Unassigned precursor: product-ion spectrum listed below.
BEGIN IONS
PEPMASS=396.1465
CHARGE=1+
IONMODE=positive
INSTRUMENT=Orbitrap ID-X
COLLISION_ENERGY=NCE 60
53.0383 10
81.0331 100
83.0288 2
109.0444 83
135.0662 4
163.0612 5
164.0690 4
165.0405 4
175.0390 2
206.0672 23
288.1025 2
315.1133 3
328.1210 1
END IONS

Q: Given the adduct [M+H]+, what is the neutral mass? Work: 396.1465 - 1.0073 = 395.1392 Da.
Of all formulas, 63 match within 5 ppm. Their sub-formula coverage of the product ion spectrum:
C20H18FN5O3 -0.4 ppm, 100%
C11H20F2N9O3P -0.6 ppm, 100%
C15H19ClFN9O +1.8 ppm, 100%
C15H18F5N5O2 +2.9 ppm, 99%
Tie-break: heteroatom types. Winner C20H18FN5O3 (-0.4 ppm, RDBE 14); runner-up C11H20F2N9O3P needs more element kinds.
Fragment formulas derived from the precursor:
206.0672 C8H8N5O2+, loss of C12H11FO
165.0405 C6H5N4O2+, loss of C14H14FNO
164.0690 C7H8N4O+, loss of C13H11FNO2
163.0612 C7H7N4O+, loss of C13H12FNO2
135.0662 C6H7N4+, loss of C14H12FNO3
109.0444 C7H6F+, loss of C13H13N5O3; fluorobenzyl
81.0331 C5H5O+, loss of C15H14FN5O2
53.0383 C4H5+, loss of C16H14FN5O3
Possible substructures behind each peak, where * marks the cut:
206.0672 *N1CCn2c1nc1c2c(=O)n(*)c(=O)n1C
109.0444 *Cc1ccccc1F
81.0331 *Cc1ccco1
Confirmed: Cn1c(=O)n(Cc2ccccc2F)c(=O)c2c1nc1n2CCN1Cc1ccco1 (C20H18FN5O3).
